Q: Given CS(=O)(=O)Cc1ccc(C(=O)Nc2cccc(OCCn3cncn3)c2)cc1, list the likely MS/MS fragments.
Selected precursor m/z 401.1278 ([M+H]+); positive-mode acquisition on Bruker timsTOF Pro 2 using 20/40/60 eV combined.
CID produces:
m/z 89.0391 : 7 = C7H5+ | 90.0467 : 29 = C7H6+ | 118.0418 : 79 | 133.0292 : 3 = C8H5O2+ | 197.0275 : 100 = C9H9O3S+ | 304.1328 : 7 | 383.1183 : 2 = C19H19N4O3S+ | 401.1285 : 84 = C19H21N4O4S+
CCS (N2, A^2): 187.0
